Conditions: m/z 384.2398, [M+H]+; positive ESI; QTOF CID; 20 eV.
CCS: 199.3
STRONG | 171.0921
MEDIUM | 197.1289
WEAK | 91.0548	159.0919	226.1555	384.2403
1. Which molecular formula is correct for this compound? C21H29N5O2
2. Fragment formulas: 197.1289 C10H17N2O2+, 171.0921 C11H11N2+, 91.0548 C7H7+
3. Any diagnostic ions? 91.0548 = benzyl/tropylium
4. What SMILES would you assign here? CC(C)NC(=O)C1CCCN(C(=O)NCc2cnn(Cc3ccccc3)c2)C1
5. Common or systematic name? (3R)-N1-[(1-benzyl-1H-pyrazol-4-yl)methyl]-N3-(propan-2-yl)piperidine-1,3-dicarboxamide
